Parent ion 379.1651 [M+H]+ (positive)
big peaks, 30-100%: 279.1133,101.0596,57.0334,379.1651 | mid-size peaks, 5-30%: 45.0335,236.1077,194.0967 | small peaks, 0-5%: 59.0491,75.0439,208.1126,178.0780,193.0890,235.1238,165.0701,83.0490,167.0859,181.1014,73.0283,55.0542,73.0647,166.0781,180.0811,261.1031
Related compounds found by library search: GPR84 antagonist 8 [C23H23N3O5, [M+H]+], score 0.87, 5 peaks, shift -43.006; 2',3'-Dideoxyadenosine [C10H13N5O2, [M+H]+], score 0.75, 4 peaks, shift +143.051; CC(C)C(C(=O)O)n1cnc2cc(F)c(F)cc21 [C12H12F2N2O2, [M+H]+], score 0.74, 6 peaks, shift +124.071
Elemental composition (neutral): C22H22N2O4
Composition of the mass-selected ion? C22H23N2O4+
Annotation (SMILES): O=c1nc(OCC2COCCO2)cc2n1CCc1cc(C#CC3CC3)ccc1-2
Instrument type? Orbitrap ID-X
Collision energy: stepped or merged NCE 20/30/60
